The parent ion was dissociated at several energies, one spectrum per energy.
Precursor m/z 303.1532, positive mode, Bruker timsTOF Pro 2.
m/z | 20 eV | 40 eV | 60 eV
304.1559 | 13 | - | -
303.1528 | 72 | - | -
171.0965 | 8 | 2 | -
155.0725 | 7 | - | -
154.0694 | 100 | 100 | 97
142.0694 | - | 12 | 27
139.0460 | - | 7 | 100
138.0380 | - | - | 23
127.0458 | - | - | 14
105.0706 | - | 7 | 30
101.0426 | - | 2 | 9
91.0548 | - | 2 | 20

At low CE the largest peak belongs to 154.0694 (C8H12NS+); by high CE, 139.0460 (C7H9NS+) is largest.
Adduct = [M+H]+
Formula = C17H22N2OS
Smiles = c1(CCNC(=O)CCc2ccccc2)nc(CC)c(C)s1
Name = N-[2-(4-ethyl-5-methyl-1,3-thiazol-2-yl)ethyl]-3-phenylpropanamide
